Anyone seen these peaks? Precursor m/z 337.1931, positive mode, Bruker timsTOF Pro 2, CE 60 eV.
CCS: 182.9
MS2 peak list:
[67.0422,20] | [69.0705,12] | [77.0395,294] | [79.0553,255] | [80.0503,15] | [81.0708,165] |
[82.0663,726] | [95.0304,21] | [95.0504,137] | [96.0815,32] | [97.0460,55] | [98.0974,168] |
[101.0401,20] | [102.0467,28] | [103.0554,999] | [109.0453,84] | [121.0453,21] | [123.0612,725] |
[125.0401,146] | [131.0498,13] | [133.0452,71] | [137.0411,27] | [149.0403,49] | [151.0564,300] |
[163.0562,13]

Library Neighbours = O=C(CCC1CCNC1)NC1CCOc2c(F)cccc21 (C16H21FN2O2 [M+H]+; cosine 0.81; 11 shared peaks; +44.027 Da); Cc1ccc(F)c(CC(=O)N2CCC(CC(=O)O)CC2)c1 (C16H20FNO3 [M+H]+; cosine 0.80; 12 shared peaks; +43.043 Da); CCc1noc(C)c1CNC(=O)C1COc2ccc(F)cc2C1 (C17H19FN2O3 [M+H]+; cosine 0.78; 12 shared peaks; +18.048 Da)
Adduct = [M+H]+
Candidate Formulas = C18H25FN2O3 (+2.7 ppm), C16H33O3PS (-8.9 ppm), C23H25FO (-9.3 ppm); 33 CHNOPSFCl formulas within 10 ppm
Formula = C18H25FN2O3
Precursor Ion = C18H26FN2O3+
Smiles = CCOC1(C)CCN(C(=O)NC2COc3ccc(F)cc3C2)CC1
